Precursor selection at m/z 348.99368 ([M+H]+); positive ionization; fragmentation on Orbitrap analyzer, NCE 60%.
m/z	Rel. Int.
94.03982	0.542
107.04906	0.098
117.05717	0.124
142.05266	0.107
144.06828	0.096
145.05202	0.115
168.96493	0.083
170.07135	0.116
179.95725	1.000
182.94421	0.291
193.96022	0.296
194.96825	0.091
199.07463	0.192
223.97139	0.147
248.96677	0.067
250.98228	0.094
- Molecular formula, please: C13H9BrN4O3
- Elucidated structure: O=C1CN(N=Cc2ncc(-c3ccc(Br)cc3)o2)C(=O)N1
- Proposed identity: Azumolene
